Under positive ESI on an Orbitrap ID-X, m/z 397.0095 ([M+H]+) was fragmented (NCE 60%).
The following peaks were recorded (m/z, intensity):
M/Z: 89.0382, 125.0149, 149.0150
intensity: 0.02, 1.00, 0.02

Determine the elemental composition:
C18H15Cl3N2S
Which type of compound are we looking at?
Halobenzenes
Write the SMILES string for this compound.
S(Cc1ccc(Cl)cc1)C(Cn1ccnc1)c1ccc(Cl)cc1Cl
